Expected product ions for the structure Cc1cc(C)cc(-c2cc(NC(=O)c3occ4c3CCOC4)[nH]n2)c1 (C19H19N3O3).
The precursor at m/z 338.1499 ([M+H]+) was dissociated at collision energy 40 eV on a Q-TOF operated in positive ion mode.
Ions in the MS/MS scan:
95.0496: 20 C6H7O+
121.0289: 10 C7H5O2+
151.0395: 11 C8H7O3+
171.0925: 8 C11H11N2+
214.0982: 100 C12H12N3O+
262.1338: 12 C17H16N3+
290.1287: 8 C18H16N3O+
320.1399: 51 C19H18N3O2+
Collision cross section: 190.3
